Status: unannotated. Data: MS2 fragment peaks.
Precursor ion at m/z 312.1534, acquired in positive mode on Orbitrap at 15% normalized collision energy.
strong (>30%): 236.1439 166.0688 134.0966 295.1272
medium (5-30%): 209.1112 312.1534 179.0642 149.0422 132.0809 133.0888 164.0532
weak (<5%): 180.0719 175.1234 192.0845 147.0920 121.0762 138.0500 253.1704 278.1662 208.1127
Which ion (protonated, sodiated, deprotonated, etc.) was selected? [M+H]+. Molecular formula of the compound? C18H21N3S. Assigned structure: CCC1(c2ccccc2)NC(=S)N(c2ccc(C)c(C)c2)N1. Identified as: 2-(3,4-dimethylphenyl)-5-ethyl-5-phenyl-1,2,4-triazolidine-3-thione.
